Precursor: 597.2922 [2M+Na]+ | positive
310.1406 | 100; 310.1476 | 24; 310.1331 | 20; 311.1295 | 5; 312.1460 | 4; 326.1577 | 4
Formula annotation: C17H21NO3
Main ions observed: 310.1406 C17H21NNaO3+
Instrument: Bruker timsTOF Pro 2
Collision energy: 40 eV
Collision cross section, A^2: 240.9
